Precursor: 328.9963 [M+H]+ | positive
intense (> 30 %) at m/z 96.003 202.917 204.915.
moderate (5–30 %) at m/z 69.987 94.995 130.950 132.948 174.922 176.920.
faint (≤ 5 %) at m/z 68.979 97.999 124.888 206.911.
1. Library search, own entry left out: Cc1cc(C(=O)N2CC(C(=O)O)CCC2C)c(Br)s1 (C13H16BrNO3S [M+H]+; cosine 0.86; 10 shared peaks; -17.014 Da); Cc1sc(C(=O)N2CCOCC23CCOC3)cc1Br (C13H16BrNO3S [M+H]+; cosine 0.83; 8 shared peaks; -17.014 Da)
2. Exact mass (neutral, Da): 327.9881
3. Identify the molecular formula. C12H13BrN2O2S
4. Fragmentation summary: 202.917 C6H4BrOS+; 96.003 C5H4S+; 94.995 C5H3S+
5. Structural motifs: amide, thiophene, aryl bromide
6. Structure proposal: Cc1cc(CN(C)C(=O)c2cc(Br)c(C)s2)no1
7. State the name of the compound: 4-bromo-N,5-dimethyl-N-[(5-methyl-1,2-oxazol-3-yl)methyl]thiophene-2-carboxamide
8. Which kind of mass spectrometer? Bruker timsTOF Pro 2
9. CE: 60 eV
10. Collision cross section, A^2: 163.2
